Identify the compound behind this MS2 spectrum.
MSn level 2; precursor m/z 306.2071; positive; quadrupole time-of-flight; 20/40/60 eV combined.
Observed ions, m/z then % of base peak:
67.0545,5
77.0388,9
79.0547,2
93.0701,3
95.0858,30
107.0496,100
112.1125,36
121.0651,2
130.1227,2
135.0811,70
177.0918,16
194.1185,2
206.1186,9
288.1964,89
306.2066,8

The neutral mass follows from [M+H]+ as 306.2071 - 1.0073 = 305.1998 Da.
We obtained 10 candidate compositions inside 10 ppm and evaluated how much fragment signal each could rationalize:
C11H27N7OS +0.1 ppm, 52%
C18H27NO3 +2.4 ppm, 100%
C13H28ClN5O +5.2 ppm, 50%
Preferred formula C18H27NO3 -- +2.4 ppm, RDBE 6, strongest fragment support.
With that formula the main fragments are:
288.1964 C18H26NO2+, loss of water (H2O)
135.0811 C9H11O+, loss of C9H17NO2
112.1125 C7H14N+, loss of C11H14O3
107.0496 C7H7O+, loss of C11H21NO2; hydroxybenzyl
95.0858 C7H11+, loss of C11H17NO3
The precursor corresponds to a C18H27NO3 species with structure CCOc1ccc(CCC(=O)NCC2CCCC(O)C2)cc1.
Mirror-image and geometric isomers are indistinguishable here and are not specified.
